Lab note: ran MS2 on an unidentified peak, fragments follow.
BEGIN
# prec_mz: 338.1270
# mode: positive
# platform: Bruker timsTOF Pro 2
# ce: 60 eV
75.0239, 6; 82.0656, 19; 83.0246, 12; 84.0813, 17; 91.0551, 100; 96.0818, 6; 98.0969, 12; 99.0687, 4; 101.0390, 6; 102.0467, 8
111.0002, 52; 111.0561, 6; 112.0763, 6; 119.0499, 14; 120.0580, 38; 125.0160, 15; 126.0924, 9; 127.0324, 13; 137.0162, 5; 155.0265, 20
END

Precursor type [M+H]+; M(neutral) = 338.1270 - 1.0073 = 337.1197 Da.
Elemental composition C16H20ClN3O3 (+1.2 ppm, RDBE 8), picked from 59 formulas within 10 ppm.
Top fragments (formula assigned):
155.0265 C8H8ClO+, loss of C8H13N3O2
111.0002 C6H4Cl+, loss of C10H17N3O3
91.0551 C7H7+, loss of C9H14ClN3O3
84.0813 C5H10N+, loss of C11H11ClN2O3
82.0656 C5H8N+, loss of C11H13ClN2O3
In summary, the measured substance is Cc1noc(C2CN(CCOc3cccc(Cl)c3)CC(C)O2)n1, of composition C16H20ClN3O3.
